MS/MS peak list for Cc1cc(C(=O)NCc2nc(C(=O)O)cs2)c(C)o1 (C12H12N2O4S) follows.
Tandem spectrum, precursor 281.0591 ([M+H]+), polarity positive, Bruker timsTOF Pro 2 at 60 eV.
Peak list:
| 81.034 | 402 | (C5H5O+)
| 95.050 | 132 | (C6H7O+)
| 123.045 | 1000 | (C7H7O2+)
